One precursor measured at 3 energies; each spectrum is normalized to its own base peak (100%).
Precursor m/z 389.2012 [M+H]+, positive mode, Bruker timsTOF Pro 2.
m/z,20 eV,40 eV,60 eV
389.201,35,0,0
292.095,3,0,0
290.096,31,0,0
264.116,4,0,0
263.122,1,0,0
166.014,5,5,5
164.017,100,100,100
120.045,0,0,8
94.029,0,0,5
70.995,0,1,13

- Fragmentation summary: 290.096 C14H16N3O2S+; 164.017 C8H6NOS+
- Molecular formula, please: C20H28N4O2S
- Translate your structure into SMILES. O=C(NC1CCCCC1)NC1CCN(Cc2cnc(-c3ccco3)s2)CC1
